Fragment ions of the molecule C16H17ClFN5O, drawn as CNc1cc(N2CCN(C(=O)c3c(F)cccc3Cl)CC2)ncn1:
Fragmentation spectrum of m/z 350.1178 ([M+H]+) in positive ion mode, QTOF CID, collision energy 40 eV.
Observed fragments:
m/z 107.061 0.03 | 151.098 0.14 | 156.986 1.00 "C7H3ClFO+" | 200.028 0.08 "C9H8ClFNO+" | 226.044 0.59 "C11H10ClFNO+" | 269.121 0.03 "C15H14FN4+" | 307.077 0.03 "C14H13ClFN4O+" | 350.119 0.27 "C16H18ClFN5O+".
